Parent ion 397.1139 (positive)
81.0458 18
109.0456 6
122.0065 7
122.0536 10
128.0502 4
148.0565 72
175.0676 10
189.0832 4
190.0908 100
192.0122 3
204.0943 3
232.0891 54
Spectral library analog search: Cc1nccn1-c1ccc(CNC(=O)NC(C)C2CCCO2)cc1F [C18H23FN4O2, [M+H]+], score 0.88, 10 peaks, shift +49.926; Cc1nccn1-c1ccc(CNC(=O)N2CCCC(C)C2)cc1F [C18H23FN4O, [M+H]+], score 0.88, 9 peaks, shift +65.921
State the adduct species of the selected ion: [M+H]+
Exact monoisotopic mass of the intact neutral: 396.1056
Q: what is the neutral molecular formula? C20H17FN4O2S
Key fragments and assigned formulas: 232.0891 C12H11FN3O+; 189.0832 C11H10FN2+; 175.0676 C10H8FN2+; 109.0456 C7H6F+
Signature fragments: 109.0456 = fluorobenzyl
Tentative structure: c1(CNC(=O)c2nc(-c3cccs3)oc2C)ccc(-n2ccnc2C)c(F)c1
MS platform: Bruker timsTOF Pro 2
Energy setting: 60 eV
CCS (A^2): 207.2
